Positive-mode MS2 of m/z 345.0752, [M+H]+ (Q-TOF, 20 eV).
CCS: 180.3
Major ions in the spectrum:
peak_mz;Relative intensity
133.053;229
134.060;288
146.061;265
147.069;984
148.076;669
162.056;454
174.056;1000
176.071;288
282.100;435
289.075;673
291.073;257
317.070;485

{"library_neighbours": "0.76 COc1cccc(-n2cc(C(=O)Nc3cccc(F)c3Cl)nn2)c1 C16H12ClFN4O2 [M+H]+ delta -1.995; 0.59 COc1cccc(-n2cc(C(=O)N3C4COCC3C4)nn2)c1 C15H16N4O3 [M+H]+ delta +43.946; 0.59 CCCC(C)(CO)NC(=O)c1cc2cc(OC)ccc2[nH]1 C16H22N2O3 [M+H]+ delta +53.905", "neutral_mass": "344.0676", "formula": "C16H13ClN4O3", "smiles": "COc1cccc(-n2cc(C(=O)Nc3cccc(Cl)c3O)nn2)c1"}
